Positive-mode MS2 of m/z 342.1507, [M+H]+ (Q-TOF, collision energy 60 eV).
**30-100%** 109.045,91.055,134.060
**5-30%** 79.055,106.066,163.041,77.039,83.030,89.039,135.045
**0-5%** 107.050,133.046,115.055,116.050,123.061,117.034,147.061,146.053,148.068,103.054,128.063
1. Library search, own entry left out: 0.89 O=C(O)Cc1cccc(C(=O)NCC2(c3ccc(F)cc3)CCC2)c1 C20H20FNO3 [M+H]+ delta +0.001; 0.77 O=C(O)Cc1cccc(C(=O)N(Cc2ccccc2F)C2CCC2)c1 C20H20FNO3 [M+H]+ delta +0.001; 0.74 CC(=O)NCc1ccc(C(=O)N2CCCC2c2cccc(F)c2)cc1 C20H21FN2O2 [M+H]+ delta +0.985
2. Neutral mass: 341.1427
3. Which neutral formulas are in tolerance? C20H20FNO3 (+2.1 ppm), C14H29Cl2N3S (-7.3 ppm), C10H24ClN7O2S (+9.8 ppm); 51 CHNOPSFCl formulas within 10 ppm
4. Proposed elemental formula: C20H20FNO3
5. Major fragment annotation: 134.060 C8H8NO+, 133.046 C9H6F+, 115.055 C9H7+, 109.045 C7H6F+, 91.055 C7H7+
6. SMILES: O=C(O)Cc1cccc(C(=O)NC2(Cc3cccc(F)c3)CCC2)c1
